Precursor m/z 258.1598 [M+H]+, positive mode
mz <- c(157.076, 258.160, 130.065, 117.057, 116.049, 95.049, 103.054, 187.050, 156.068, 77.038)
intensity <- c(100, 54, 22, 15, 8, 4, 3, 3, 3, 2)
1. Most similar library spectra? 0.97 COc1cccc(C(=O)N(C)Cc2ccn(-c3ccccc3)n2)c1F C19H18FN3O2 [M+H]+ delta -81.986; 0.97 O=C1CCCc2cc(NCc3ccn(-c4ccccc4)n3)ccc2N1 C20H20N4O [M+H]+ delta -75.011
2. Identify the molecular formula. C15H19N3O
3. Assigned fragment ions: 157.076 C10H9N2+, 95.049 C6H7O+
4. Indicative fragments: 77.038 = phenyl
5. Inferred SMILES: OC1CCN(Cc2ccn(-c3ccccc3)n2)CC1
6. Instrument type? Orbitrap ID-X
7. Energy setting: stepped or merged NCE 20/30/60
